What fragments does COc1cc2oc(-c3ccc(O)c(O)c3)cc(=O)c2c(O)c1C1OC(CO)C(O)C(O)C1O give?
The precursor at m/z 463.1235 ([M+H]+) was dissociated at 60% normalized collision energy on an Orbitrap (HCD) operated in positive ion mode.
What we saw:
121.0280 [52]; 161.0230 [51] C9H5O3+; 179.0337 [96]; 219.0652 [49] C12H11O4+; 283.0602 [607] C16H11O5+
297.0755 [52] C17H13O5+; 300.0627 [96] C16H12O6+; 313.0707 [999] C17H13O6+; 323.0555 [61] C18H11O6+; 324.0628 [200] C18H12O6+
325.0704 [96] C18H13O6+; 338.0782 [76] C19H14O6+; 339.0860 [409] C19H15O6+; 343.0811 [275] C18H15O7+; 353.1015 [120]
379.0817 [48] C21H15O7+
